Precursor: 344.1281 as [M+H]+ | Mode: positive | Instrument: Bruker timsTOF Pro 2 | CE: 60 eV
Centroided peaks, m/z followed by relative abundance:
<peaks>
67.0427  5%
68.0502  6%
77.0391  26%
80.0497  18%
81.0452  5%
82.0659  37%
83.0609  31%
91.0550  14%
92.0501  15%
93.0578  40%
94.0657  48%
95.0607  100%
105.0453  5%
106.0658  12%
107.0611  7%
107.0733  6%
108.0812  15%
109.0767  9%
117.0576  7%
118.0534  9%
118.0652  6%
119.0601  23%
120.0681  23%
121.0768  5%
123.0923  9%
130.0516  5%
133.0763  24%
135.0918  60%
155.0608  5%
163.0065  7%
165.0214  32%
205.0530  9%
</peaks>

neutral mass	343.1200
formula	C17H18ClN5O
fragments	165.0214 C8H6ClN2+; 135.0918 C8H11N2+; 95.0607 C5H7N2+; 94.0657 C6H8N+; 93.0578 C6H7N+; 83.0609 C4H7N2+; 82.0659 C5H8N+; 77.0391 C6H5+
smiles	Cn1nccc1C1CCCN1CC(=O)Nc1ccc(C#N)c(Cl)c1
